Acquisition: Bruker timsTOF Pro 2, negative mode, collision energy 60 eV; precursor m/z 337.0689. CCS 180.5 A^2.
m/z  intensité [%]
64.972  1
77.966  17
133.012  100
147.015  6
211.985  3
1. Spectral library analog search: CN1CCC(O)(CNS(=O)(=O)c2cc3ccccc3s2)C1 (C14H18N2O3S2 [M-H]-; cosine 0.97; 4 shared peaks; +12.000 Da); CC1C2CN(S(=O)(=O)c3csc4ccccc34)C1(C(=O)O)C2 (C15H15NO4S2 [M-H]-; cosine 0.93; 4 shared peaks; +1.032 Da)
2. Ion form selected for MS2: [M-H]-
3. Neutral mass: 338.0759
4. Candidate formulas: C15H18N2O3S2 (+0.9 ppm), C17H13F3O4 (-1.2 ppm), C12H22ClF3OS2 (+2.7 ppm), C14H14N2O8 (+3.4 ppm), C10H18F3O7P (+5.8 ppm); 109 CHNOPSFCl formulas within 10 ppm
5. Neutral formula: C15H18N2O3S2
6. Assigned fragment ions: 211.985 C8H6NO2S2-, 133.012 C8H5S-, 77.966 NO2S-
7. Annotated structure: CN1CCC(CNS(=O)(=O)c2cc3ccccc3s2)CC1=O
8. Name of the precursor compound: N-[(1-methyl-2-oxopiperidin-4-yl)methyl]-1-benzothiophene-2-sulfonamide
